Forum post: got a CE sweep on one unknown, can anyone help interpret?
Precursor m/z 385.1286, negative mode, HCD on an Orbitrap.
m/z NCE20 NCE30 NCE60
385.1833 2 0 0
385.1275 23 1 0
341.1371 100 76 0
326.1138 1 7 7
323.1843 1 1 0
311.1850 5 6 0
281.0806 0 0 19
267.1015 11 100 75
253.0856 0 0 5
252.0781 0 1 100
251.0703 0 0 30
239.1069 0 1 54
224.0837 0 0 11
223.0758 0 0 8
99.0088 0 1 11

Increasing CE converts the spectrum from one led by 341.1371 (C20H21O5-) to one led by 252.0781 (C16H12O3-).
Adduct: [M-H]-
Provide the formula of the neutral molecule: C21H22O7
Molecule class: Oxasteroids and derivatives
SMILES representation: COCC1OC(=O)c2coc3c2C1(C)C1=C(C3=O)C2CCC(=O)C2(C)CC1O
